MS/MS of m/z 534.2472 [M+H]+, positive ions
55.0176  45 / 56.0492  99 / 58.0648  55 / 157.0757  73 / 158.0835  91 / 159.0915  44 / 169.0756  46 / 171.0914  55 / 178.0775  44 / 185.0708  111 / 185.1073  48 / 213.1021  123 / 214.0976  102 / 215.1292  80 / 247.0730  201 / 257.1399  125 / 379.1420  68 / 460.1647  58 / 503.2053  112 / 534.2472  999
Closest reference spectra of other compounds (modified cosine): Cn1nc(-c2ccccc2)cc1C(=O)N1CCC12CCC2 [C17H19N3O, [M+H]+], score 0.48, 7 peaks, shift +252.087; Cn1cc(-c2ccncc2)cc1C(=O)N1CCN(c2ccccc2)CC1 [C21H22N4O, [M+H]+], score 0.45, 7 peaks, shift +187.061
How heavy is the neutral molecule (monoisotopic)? 533.2402
Formula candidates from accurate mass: C17H37F5N5O6P (-0.4 ppm), C30H30F3N5O (-0.6 ppm), C18H37ClF5N5O5 (-0.8 ppm), C16H36FN9O8S (+1.4 ppm); 139 CHNOPSFCl formulas within 5 ppm
Formula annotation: C30H30F3N5O
Annotate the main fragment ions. 503.2053 C29H26F3N4O+; 460.1647 C27H21F3N3O+; 379.1420 C23H18F3N2+; 257.1399 C14H17N4O+; 215.1292 C12H15N4+; 213.1021 C13H13N2O+; 58.0648 C3H8N+; 56.0492 C3H6N+
What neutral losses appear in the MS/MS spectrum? CH5N (methylamine) to 503.2053
Proposed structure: CNC(=O)CCc1cc(-c2ccc(-c3ccc(C(F)(F)F)cc3)cc2)nn1-c1ccc(N2CCNCC2)cc1
What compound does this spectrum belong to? ILK-IN-2
Instrument: Orbitrap ID-X, MSn scans merged into one pseudo-MS2
CE: NCE 15/20/40/45/60 merged
